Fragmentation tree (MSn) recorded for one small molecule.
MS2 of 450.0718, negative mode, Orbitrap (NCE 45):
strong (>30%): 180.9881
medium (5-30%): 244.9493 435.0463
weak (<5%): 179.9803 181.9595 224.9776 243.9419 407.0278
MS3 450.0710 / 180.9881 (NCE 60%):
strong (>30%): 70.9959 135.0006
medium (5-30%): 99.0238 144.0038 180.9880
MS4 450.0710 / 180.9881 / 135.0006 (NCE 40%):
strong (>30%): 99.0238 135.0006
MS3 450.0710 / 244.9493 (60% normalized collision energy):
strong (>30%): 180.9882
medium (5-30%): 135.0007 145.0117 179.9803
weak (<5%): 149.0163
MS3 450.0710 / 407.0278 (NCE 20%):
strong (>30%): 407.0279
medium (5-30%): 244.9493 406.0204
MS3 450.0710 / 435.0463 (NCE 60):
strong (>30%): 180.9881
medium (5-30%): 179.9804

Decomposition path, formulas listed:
C20H21ClN3O3S2-, minus C11H15N3O3S gives C9H6ClS-, minus CH2S gives C8H4Cl-
C20H21ClN3O3S2-, minus C2H5N gives C18H16ClN2O3S2-
C20H21ClN3O3S2-, minus CH3 gives C19H18ClN3O3S2-
1. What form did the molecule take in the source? [M-H]-
2. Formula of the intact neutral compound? C20H22ClN3O3S2
3. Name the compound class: Diazinanes / Piperazines
4. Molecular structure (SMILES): COc1ccc(NS(=O)(=O)c2sc3ccc(Cl)cc3c2C)cc1N1CCNCC1
